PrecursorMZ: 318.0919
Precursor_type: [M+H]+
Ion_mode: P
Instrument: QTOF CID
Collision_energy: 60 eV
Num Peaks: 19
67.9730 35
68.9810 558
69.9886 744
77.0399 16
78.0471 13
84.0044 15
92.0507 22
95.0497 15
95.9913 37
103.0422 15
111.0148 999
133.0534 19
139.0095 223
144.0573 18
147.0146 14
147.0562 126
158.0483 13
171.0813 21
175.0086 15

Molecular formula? C15H15N3O3S. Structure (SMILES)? COCc1nc(C)c(-c2nc(-c3ccc(OC)cc3)no2)s1.
